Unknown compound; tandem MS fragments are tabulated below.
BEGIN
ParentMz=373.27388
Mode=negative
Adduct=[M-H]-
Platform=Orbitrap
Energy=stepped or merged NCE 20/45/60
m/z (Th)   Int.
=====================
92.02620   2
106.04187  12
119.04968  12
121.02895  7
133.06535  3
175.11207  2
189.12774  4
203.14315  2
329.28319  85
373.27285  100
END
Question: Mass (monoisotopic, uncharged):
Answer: 374.2821
Question: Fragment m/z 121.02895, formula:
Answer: C7H5O2-
Question: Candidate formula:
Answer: C24H38O3
Question: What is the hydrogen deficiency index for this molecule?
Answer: 6
Question: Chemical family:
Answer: Benzoic acids and derivatives
Question: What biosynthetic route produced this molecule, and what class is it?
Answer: Polyketides; Aromatic polyketides
Question: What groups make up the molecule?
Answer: carboxylic acid; phenol; benzene ring; long alkyl chain
Question: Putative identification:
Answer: Ginkgolic acid C17:1
Question: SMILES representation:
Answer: CCCCCCC=CCCCCCCCCCc1cccc(O)c1C(=O)O
